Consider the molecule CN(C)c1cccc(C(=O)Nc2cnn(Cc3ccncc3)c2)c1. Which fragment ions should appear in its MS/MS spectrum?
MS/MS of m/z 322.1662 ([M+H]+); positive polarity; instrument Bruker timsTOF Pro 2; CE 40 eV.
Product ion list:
(120.081 100); (148.076 93); (80.050 17); (122.097 15); (93.057 15); (158.071 9); (134.060 8); (92.050 8); (105.057 7); (107.073 7); (119.061 6); (79.054 6)
Ion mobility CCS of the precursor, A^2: 193.9
